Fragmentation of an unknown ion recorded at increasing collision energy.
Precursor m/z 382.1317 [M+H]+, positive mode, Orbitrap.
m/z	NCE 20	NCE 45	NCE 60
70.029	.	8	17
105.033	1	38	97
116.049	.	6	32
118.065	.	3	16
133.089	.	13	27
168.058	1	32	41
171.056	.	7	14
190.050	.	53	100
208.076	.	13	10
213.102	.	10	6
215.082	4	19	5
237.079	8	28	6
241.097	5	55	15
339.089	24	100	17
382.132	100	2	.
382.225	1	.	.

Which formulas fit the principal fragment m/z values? 339.089 C19H16ClN2O2+, 241.097 C14H13N2O2+, 237.079 C12H14ClN2O+, 215.082 C12H11N2O2+, 213.102 C13H13N2O+, 171.056 C10H7N2O+, 168.058 C9H11ClN+, 133.089 C9H11N+. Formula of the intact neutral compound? C21H20ClN3O2. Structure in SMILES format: Cc1ccc(Cl)cc1N1CCN(C(=O)c2cc(-c3ccccc3)on2)CC1.
